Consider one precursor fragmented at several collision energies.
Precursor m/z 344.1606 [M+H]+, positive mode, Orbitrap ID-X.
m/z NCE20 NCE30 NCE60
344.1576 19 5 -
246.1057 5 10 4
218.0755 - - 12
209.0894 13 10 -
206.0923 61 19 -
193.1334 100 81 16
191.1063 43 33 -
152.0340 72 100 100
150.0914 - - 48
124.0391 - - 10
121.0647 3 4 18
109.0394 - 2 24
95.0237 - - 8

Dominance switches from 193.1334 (C11H17N2O+) to 152.0340 (C7H6NO3+) across the collision energy range.
FORMULA	C18H21N3O4
SMILES	C1CN(C(=O)c2c[nH]c(=O)cc2OC)CCN1c1cccc(OC)c1
